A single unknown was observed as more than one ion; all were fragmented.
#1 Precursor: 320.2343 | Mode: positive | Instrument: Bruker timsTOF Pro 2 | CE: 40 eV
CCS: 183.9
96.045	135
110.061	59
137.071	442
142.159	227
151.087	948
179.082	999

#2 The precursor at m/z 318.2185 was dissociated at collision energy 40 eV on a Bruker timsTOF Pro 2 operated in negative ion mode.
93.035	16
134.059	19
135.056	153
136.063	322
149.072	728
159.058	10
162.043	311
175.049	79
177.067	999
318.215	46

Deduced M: 319.2270 from 320.2343 as [M+H]+; 319.2258 from 318.2185 as [M-H]-.
Formula	C18H29N3O2
Fragments	from the [M+H]+ precursor, 179.082 C9H11N2O2+, 151.087 C8H11N2O+, 142.159 C9H20N+, 137.071 C7H9N2O+, 96.045 C5H6NO+
Smiles	CCCC1CCCN(C(=O)CCc2c(C)nc(C)[nH]c2=O)CC1
